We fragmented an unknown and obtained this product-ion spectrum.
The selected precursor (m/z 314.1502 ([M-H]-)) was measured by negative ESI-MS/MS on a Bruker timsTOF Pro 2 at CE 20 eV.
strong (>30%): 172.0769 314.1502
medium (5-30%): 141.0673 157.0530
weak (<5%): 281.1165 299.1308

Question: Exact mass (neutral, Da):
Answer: 315.1583
Question: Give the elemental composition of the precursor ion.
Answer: C17H20N3O3-
Question: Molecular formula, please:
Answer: C17H21N3O3
Question: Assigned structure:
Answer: CCNC(=O)C(C)NC(=O)c1c[nH]cc1-c1ccccc1OC
